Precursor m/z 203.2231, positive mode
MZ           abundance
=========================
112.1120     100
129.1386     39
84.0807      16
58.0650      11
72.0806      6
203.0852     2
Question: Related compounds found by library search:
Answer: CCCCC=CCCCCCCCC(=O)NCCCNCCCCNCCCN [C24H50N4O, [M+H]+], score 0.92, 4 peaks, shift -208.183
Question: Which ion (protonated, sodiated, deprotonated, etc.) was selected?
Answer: [M+H]+
Question: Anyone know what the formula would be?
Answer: C10H26N4
Question: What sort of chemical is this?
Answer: Amines
Question: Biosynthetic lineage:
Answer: Alkaloids / Ornithine alkaloids
Question: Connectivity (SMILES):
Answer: NCCCNCCCCNCCCN
Question: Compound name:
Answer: spermine
Question: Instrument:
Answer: Orbitrap ID-X
Question: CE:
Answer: NCE 30%
